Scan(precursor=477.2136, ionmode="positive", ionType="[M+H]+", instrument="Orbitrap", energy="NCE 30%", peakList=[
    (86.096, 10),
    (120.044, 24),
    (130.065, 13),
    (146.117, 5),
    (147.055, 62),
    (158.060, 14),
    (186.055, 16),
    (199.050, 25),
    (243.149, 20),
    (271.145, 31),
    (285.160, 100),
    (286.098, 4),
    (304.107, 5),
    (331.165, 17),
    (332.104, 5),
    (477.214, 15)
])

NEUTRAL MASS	476.2060
FORMULA	C26H28N4O5
RDBE	15
GROUPS	ester, lactam, alcohol, methoxy, secondary amine, benzene ring, pyrimidine
SMILES	COC(=O)C(CC1(O)c2ccccc2N2C(=O)C(CC(C)C)NC21)n1cnc2ccccc2c1=O
